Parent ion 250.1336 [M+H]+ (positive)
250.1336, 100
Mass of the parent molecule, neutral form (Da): 249.1266. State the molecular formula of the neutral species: C16H15N3. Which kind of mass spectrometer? Orbitrap ID-X. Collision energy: 20% (normalized).
